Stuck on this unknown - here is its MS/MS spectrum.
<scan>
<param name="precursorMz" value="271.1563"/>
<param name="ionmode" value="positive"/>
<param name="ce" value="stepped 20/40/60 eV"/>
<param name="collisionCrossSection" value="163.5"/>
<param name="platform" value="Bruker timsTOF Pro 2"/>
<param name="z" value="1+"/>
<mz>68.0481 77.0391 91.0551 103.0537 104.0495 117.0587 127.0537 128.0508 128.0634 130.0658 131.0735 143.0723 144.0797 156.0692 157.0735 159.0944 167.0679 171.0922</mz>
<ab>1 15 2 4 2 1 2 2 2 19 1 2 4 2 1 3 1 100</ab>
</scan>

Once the [M+H]+ adduct is accounted for, M = 271.1563 - 1.0073 = 270.1490 Da.
16 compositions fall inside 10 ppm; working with C15H18N4O (+3.6 ppm; RDBE 9).
Main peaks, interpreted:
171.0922 C11H11N2+, loss of C4H8N2O
77.0391 C6H5+, loss of C9H14N4O; phenyl
Result: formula C15H18N4O, SMILES Cc1nn(-c2ccccc2)cc1CNC1(C(N)=O)CC1
